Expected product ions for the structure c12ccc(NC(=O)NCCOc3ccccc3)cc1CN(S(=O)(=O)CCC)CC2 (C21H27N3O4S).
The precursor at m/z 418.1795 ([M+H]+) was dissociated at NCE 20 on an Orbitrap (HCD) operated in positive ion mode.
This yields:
418.179	17	C21H28N3O4S+
324.137	10	C15H22N3O3S+
255.115	2	C12H19N2O2S+
138.091	100	C8H12NO+
44.049	7	C2H6N+
